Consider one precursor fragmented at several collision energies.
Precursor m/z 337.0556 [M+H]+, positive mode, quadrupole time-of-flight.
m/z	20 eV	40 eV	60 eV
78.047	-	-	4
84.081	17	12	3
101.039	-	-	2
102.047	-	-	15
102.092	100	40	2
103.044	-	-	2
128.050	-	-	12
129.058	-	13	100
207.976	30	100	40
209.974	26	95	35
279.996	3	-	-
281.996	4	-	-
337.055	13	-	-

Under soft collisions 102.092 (C5H12NO+) leads; under hard collisions 129.058 (C9H7N+) leads.
{"fragments": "207.976 C9H7BrN+, 129.058 C9H7N+, 128.050 C9H6N+, 102.092 C5H12NO+, 84.081 C5H10N+", "formula": "C15H17BrN2O2", "smiles": "O=C(Cc1c[nH]c2cccc(Br)c12)N(CCO)C1CC1", "name": "2-(4-bromo-1H-indol-3-yl)-N-cyclopropyl-N-(2-hydroxyethyl)acetamide"}
